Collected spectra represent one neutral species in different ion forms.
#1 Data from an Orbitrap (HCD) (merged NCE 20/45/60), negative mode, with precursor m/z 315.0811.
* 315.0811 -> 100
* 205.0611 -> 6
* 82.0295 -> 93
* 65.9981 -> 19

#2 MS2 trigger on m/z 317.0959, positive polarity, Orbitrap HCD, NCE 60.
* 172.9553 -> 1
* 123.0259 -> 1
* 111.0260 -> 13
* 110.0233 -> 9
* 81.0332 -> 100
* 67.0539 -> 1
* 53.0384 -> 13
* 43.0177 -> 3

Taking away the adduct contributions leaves 316.0884 from 315.0811 as [M-H]-; 316.0886 from 317.0959 as [M+H]+.
Question: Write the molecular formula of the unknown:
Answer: C16H16N2O3S
Question: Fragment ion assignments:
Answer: from the [M-H]- precursor, 205.0611 C10H9N2O3-, 82.0295 C4H4NO-, 65.9981 C3NO-
Question: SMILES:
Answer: Cc1oncc1C(=O)N(CCc1cccs1)Cc1ccoc1
